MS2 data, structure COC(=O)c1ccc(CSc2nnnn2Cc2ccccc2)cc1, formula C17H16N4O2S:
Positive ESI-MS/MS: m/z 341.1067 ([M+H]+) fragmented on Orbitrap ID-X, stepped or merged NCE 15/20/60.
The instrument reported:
Ion at 91.054, int. 100 [C7H7+]
Ion at 121.065, int. 7 [C8H9O+]
Ion at 149.006, int. 3 [C8H5OS+]
Ion at 149.060, int. 23 [C9H9O2+]
Ion at 309.082, int. 5 [C16H13N4OS+]
Ion at 327.092, int. 12 [C16H15N4O2S+]
Ion at 341.108, int. 13 [C17H17N4O2S+]
